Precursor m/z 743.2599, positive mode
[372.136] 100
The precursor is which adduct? [2M+H]+. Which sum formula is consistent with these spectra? C22H17N3O3. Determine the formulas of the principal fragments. 372.136 C22H18N3O3+. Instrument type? Bruker timsTOF Pro 2. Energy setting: 40 eV. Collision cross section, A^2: 257.6.
